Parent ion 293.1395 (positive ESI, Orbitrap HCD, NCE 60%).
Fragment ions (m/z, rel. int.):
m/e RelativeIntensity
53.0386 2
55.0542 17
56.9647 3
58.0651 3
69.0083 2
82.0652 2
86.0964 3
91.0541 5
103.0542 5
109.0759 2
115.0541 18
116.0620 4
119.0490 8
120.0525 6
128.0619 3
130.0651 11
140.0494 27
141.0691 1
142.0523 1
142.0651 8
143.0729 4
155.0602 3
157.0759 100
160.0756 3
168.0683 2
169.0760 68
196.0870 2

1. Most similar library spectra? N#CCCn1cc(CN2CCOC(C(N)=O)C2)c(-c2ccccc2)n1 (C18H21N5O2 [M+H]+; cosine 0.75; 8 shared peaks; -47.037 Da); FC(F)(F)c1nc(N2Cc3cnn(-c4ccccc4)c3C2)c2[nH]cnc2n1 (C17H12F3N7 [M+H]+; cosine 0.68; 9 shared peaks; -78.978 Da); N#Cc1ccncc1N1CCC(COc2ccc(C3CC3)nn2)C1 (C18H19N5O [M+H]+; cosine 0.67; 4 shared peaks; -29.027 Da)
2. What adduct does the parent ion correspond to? [M+H-H2O]+
3. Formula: C17H18N4O2
4. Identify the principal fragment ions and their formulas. 169.0760 C11H9N2+; 157.0759 C10H9N2+; 140.0494 C10H6N+
5. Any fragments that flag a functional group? 91.0541 = benzyl/tropylium
6. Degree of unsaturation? 11
7. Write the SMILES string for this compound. n1cc(C(O)c2ccccc2)cn1Cc1nc(CC2CC2)no1
